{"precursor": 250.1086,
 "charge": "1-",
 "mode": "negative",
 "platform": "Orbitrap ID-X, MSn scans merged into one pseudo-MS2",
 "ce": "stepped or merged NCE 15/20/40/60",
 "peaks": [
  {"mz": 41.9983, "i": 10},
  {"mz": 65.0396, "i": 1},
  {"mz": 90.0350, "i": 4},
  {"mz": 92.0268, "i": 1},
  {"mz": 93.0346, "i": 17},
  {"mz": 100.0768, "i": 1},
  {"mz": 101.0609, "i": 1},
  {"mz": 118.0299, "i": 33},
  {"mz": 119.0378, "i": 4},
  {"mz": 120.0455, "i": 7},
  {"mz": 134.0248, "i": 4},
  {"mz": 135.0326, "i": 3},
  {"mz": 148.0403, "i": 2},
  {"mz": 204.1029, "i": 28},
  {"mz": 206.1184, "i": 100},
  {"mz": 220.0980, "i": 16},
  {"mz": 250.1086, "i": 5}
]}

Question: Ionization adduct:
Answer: [M-H]-
Question: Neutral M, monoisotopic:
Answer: 251.1158
Question: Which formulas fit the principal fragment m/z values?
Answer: 220.0980 C12H14NO3-, 206.1184 C12H16NO2-, 204.1029 C12H14NO2-, 120.0455 C7H6NO-, 118.0299 C7H4NO-, 93.0346 C6H5O-, 90.0350 C6H4N-, 41.9983 CNO-
Question: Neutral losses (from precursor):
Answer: CH2O (formaldehyde) to 220.0980; CO2 (carbon dioxide) to 206.1184; CH2O2 (formic acid (or H2O + CO)) to 204.1029
Question: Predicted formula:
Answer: C13H17NO4
Question: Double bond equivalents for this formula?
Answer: 6
Question: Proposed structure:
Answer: CC(C)(C)C(=O)NC(C(=O)O)c1ccc(O)cc1
